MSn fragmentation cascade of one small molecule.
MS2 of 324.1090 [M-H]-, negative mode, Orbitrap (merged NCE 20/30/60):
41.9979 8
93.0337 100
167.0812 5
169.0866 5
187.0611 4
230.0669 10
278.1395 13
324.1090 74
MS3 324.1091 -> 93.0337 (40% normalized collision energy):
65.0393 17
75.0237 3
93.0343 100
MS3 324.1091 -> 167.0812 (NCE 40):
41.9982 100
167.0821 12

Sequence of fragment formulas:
C16H14N5O3- -(C10H9N5O2)-> C6H5O-
Formula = C16H15N5O3
Smiles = Cn1cnc2c(C(=O)N3CC(Oc4ccccc4)C3)[nH]nc2c1=O
